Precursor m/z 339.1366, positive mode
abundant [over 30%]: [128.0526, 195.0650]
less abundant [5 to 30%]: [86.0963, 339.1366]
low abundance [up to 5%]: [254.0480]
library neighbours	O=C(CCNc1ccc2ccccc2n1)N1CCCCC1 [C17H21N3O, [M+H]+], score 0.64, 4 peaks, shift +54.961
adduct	[M+H]+
formula	C16H22N2O4S
precursor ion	C16H23N2O4S+
fragments	195.0650 C10H11O4+, 128.0526 C6H10NS+, 86.0963 C5H12N+
smiles	COc1cc(C(=O)NC(=S)N2CCCCC2)cc(OC)c1OC
name	3,4,5-trimethoxy-N-(1-piperidinylcarbothioyl)benzamide
instrument	Orbitrap ID-X
collision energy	20% (normalized)
